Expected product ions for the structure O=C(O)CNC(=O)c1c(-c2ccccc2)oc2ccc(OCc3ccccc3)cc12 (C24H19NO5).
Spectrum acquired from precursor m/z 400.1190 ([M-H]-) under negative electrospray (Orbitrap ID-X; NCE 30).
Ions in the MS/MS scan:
MINOR (below 5%) at m/z 100.003 [C3H2NO3-], 132.021, 238.062 [C15H10O3-].
MODERATE (5-30%) at m/z 41.998 [CNO-], 264.065 [C16H10NO3-], 400.117 [C24H18NO5-].
MAJOR (above 30% of base peak) at m/z 208.051 [C14H8O2-], 265.072 [C16H11NO3-].
